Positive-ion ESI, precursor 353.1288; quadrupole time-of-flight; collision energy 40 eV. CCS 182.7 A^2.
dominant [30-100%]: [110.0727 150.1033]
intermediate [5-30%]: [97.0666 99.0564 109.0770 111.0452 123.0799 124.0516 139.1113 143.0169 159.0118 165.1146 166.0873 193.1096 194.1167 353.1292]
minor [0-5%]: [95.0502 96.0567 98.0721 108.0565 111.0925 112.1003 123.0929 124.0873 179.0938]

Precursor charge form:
[M+H]+
PRECURSOR_FORMULA:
C15H21N4O4S+
Annotated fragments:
159.0118 C6H7O3S+; 150.1033 C8H12N3+; 110.0727 C5H8N3+
How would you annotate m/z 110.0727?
C5H8N3+
Going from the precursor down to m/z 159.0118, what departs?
C9H14N4O
Elemental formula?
C15H20N4O4S
Degrees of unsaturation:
8
Proposed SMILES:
c1(S(=O)(=O)NC2CCCN(c3ccnn3C)C2=O)cc(C)oc1C
Identify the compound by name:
2,5-dimethyl-N-[1-(1-methyl-1H-pyrazol-5-yl)-2-oxopiperidin-3-yl]furan-3-sulfonamide
